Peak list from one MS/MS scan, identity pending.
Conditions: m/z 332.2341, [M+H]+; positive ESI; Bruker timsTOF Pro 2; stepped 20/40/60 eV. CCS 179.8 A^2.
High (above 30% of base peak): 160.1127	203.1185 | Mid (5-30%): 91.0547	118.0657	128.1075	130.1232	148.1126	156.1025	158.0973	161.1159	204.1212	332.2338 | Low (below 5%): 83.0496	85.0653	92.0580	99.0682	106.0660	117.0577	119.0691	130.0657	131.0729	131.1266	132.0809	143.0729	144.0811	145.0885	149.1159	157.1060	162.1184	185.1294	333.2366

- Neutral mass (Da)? 331.2260
- The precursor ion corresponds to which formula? C19H30N3O2+
- Propose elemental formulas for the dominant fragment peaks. 203.1185 C12H15N2O+, 160.1127 C11H14N+, 156.1025 C8H14NO2+
- Mass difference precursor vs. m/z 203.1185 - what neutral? C7H15NO
- Diagnostic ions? 91.0547 = benzyl/tropylium
- Chemical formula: C19H29N3O2
- SMILES: CCN(CC1CCCO1)C(=O)NCc1ccccc1N1CCCC1
- Give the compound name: 3-ethyl-3-[(oxolan-2-yl)methyl]-1-{[2-(pyrrolidin-1-yl)phenyl]methyl}urea
